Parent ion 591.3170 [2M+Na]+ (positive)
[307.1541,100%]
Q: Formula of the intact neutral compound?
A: C16H20N4O
Q: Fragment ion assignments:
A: 307.1541 C16H20N4NaO+
Q: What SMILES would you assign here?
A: Cc1nnc(-c2ccc(C(=O)NC3(C(C)C)CC3)cc2)[nH]1
Q: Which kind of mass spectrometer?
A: Bruker timsTOF Pro 2
Q: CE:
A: stepped 20/40/60 eV
Q: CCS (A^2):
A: 255.2
